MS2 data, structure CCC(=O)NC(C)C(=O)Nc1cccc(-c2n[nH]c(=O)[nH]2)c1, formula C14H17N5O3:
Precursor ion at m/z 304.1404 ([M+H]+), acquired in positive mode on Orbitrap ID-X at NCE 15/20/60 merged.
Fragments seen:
**big peaks (above 30% of base peak)** 44.0494 [C2H6N+], 100.0756 [C5H10NO+], 128.0706 [C6H10NO2+], 177.0772 [C8H9N4O+]
**mid-size peaks (5-30%)** 57.0333 [C3H5O+], 119.0601, 134.0711 [C7H8N3+], 248.1143 [C11H14N5O2+]
**small peaks (below 5%)** 92.0492 [C6H6N+], 107.0601 [C6H7N2+], 110.0598 [C6H8NO+], 118.0523, 135.0789, 304.1389 [C14H18N5O3+]
